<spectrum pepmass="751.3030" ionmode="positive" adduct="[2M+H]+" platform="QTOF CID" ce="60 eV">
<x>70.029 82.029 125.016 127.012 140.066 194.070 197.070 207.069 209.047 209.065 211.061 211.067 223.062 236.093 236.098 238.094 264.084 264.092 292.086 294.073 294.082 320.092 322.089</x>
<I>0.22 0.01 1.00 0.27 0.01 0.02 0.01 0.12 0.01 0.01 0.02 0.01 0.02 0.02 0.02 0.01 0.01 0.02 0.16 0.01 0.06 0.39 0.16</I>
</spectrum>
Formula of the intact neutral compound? C18H22ClN5O2. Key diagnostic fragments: 125.016 = chlorobenzyl. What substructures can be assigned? amide, lactam, benzene ring, piperazine, aryl chloride. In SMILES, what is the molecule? CC(C)(C)n1cc(C(=O)N2CCN(Cc3ccc(Cl)cc3)C(=O)C2)nn1.
